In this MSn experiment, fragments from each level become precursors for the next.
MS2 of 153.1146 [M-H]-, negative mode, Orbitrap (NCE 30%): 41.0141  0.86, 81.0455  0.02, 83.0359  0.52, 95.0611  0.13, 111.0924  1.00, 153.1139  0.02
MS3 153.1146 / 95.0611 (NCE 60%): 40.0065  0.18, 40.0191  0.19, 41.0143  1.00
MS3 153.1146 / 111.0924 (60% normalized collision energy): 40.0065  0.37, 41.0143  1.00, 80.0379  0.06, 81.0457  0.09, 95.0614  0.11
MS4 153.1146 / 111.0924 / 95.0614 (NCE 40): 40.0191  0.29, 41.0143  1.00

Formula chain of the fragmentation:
C7H13N4-, minus C2H6N2 gives C5H7N2-
C7H13N4-, minus CH2N2 gives C6H11N2-, minus CH4 gives C5H7N2-
1. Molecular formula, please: C7H14N4
2. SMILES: CCC(C)(C)N=C(N)NC#N
3. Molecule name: Guancydine
